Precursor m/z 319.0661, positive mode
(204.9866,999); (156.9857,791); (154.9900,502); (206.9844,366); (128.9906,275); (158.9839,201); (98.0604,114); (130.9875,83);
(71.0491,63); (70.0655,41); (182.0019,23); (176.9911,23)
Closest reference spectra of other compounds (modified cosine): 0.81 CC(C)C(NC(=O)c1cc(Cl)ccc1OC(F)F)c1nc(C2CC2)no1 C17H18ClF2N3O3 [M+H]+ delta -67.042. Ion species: [M+H]+. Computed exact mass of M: 318.0583. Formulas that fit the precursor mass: C13H13ClF2N2O3 (+1.7 ppm), C13H10N4O6 (-3.8 ppm), C9H14N6O3S2 (+6.1 ppm); 75 CHNOPSFCl formulas within 10 ppm. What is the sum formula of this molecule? C13H13ClF2N2O3. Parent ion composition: C13H14ClF2N2O3+. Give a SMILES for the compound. O=C1CCC(NC(=O)c2cc(Cl)ccc2OC(F)F)CN1. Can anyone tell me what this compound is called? 5-chloro-2-(difluoromethoxy)-N-(6-oxopiperidin-3-yl)benzamide. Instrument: Bruker timsTOF Pro 2. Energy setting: 40 eV. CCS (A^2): 169.9.
